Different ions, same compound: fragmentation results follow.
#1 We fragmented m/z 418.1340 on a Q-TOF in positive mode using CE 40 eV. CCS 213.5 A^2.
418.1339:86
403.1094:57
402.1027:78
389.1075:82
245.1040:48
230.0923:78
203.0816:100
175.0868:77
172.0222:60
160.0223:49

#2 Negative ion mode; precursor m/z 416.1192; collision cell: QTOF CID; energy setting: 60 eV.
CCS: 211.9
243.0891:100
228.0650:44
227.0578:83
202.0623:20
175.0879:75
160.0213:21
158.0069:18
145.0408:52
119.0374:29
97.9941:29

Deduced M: 417.1267 from 418.1340 as [M+H]+, 417.1265 from 416.1192 as [M-H]-.
Question: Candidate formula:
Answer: C22H19N5O2S
Question: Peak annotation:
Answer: from the [M-H]- precursor, 202.0623 C10H8N3O2-, 175.0879 C10H11N2O-, 145.0408 C8H5N2O-, 97.9941 C3H2N2S-
Question: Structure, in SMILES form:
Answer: Cc1noc2nc(C(C)C)cc(C(=O)Nc3ncc(Cc4ccc(C#N)cc4)s3)c12
